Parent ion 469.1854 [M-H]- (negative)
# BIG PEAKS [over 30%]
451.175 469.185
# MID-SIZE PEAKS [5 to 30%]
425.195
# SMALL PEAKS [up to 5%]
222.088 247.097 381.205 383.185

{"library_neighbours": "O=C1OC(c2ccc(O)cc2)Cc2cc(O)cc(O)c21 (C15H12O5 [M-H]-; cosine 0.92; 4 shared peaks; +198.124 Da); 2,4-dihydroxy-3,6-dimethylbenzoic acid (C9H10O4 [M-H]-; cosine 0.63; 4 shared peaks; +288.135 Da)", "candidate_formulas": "C26H30O8 (-3.0 ppm), C19H30N6O6S (-4.4 ppm), C19H36ClN2O7P (-4.7 ppm); 130 CHNOPSFCl formulas within 5 ppm", "formula": "C26H30O8", "precursor_ion": "C26H29O8-", "neutral_losses": "H2O (water) to 451.175, CO2 (carbon dioxide) to 425.195", "class": "Isocoumarins and derivatives", "smiles": "CCCCCc1cc2cc(O)cc(Oc3c(O)cc(O)c(C(=O)O)c3CCCCC)c2c(=O)o1", "instrument": "Orbitrap ID-X", "collision_energy": "20% (normalized)"}
